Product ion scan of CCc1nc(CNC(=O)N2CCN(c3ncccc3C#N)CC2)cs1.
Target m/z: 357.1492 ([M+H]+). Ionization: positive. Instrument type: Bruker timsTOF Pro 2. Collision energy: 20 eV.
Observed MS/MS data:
strong (>30%): 126.0375 [C6H8NS+] 169.0434 [C7H9N2OS+] 189.1140 [C10H13N4+]
medium (5-30%): 146.0719 [C8H8N3+] 357.1503 [C17H21N6OS+]
CCS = 186.2
